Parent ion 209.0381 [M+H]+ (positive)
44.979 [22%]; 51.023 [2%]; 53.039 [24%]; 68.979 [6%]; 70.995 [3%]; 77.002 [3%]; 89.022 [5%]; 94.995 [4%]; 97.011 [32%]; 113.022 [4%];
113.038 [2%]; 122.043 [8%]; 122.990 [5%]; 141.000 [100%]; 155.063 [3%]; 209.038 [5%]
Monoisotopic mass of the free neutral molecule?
208.0306
Top-ranked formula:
C9H8N2O2S
Compound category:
Thiophene carboxylic acids and derivatives
Which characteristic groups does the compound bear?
carboxylic acid; thiophene; pyrazole
Can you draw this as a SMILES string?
O=C(O)c1cc(Cn2cccn2)cs1
Instrument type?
Orbitrap ID-X, MSn scans merged into one pseudo-MS2
Energy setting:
NCE 15/20/40/60 merged
